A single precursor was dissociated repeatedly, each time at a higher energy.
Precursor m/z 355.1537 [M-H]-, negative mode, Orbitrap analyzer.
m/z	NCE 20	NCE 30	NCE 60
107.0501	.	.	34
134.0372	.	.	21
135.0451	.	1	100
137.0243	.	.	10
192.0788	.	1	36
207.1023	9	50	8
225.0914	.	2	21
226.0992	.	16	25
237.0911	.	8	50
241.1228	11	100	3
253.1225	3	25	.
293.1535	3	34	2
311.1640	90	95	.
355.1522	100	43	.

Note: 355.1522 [C21H23O5-] is the top peak at low CE, replaced by 135.0451 [C8H7O2-] once the energy is high.
{"fragments": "311.1640 C20H23O3-; 293.1535 C20H21O2-; 253.1225 C17H17O2-; 241.1228 C16H17O2-; 237.0911 C16H13O2-; 226.0992 C15H14O2-; 225.0914 C15H13O2-; 207.1023 C12H15O3-", "formula": "C21H24O5", "class": "Phenylpropanoids and polyketides > Stilbenes", "smiles": "COc1cc(CCc2ccccc2)c(C(=O)O)c2c1CC(C(C)(C)O)O2"}
